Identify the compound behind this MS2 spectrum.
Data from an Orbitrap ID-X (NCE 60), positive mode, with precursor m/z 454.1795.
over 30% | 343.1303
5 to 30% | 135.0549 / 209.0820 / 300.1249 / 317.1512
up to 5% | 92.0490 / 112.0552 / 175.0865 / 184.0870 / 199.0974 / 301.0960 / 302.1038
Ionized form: [M+H]+. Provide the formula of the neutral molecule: C25H20FN7O. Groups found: aniline nitrogen, urea, benzene ring, pyrazole, pyrimidine, aryl fluoride. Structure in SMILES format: Cn1cc(-c2ccc3c(Nc4cccc(NC(=O)Nc5cccc(F)c5)c4)ncnc3c2)cn1. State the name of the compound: SP-96.
